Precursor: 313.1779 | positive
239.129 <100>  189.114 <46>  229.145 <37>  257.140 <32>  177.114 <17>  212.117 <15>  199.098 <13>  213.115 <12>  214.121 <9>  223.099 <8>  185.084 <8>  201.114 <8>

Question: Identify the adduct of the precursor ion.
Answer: [M+H]+
Question: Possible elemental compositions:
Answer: C13H29O6P (+1.4 ppm), C16H20N6O (+2.4 ppm), C16H28N2S2 (+3.9 ppm), C12H28N2O5S (-4.1 ppm), C15H27F3OS (-9.1 ppm); 31 CHNOPSFCl formulas within 10 ppm
Question: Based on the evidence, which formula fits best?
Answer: C16H20N6O
Question: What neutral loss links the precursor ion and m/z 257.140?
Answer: C2H4N2
Question: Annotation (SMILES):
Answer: CCc1nnc(N2CCC(c3nc(C)no3)C2)c(C#N)c1CC
Question: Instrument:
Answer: Bruker timsTOF Pro 2
Question: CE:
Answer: 40 eV
Question: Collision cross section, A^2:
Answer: 177.2
